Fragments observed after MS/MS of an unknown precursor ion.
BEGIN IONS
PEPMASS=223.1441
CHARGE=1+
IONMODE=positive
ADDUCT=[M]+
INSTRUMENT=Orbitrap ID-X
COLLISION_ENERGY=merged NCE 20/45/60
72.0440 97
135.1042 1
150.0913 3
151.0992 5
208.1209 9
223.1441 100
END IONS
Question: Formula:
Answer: C12H19N2O2+
Question: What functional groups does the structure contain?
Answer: quaternary ammonium, carbamate, benzene ring
Question: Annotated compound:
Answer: Neostigmine
Question: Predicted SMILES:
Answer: CN(C)C(=O)Oc1cccc([N+](C)(C)C)c1
